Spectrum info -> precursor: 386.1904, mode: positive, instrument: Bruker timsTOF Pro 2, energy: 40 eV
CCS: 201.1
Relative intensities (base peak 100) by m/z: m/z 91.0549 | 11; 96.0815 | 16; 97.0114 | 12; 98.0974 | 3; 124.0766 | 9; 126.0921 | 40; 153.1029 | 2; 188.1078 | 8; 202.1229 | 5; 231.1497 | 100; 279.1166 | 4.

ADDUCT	[M+H]+
FORMULA	C21H27N3O2S
GROUPS	amide; tertiary amine; benzene ring; piperidine; thiophene
SMILES	CN(Cc1ccsc1)C(=O)CN1CCC(C(=O)NCc2ccccc2)CC1
NAME	N-benzyl-1-({methyl[(thiophen-3-yl)methyl]carbamoyl}methyl)piperidine-4-carboxamide
